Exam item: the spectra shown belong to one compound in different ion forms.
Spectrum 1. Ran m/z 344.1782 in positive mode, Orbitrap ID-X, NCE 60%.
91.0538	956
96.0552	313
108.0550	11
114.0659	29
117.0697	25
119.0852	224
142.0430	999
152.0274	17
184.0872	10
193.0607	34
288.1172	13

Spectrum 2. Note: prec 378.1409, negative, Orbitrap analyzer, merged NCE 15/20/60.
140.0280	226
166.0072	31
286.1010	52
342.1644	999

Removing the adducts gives 343.1709 from 344.1782 as [M+H]+; 343.1715 from 378.1409 as [M+Cl]-.
{"formula": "C19H25N3OS", "fragments": "from the [M+Cl]- precursor, 342.1644 C19H24N3OS-", "smiles": "CCC(C(=O)Nc1c2c(nn1C(C)(C)C)CSC2)c1ccccc1"}
